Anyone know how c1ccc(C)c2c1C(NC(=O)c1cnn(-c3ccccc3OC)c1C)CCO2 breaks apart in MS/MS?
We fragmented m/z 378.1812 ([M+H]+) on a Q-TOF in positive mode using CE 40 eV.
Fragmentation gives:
| mass/charge | intensity (%) | label |
| ----- | ----- | ----- |
| 119.086 | 18 | C9H11+ |
| 147.081 | 35 | C10H11O+ |
| 148.077 | 61 | C9H10NO+ |
| 174.080 | 41 | C10H10N2O+ |
| 189.103 | 100 | C11H13N2O+ |
| 200.060 | 34 |  |
| 215.083 | 50 | C12H11N2O2+ |
| 232.109 | 98 | C12H14N3O2+ |
